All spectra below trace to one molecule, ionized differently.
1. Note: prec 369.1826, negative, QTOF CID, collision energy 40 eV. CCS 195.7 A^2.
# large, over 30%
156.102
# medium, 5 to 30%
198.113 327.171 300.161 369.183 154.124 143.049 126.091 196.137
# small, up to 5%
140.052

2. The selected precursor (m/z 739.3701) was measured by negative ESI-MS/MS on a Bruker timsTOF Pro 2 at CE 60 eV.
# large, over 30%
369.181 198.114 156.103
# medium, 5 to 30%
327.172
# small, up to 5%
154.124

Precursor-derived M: 370.1899 from 369.1826 as [M-H]-; 370.1887 from 739.3701 as [2M-H]-.
1. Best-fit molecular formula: C21H26N2O4
2. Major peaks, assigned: from the [M-H]- precursor, 327.171 C19H23N2O3-; 300.161 C18H22NO3-; 198.113 C10H16NO3-; 156.102 C8H14NO2-; 154.124 C9H16NO-
3. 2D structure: C1C(CCC(=O)O)CCCN1C(=O)CC1c2ccccc2C=CN1C(C)=O
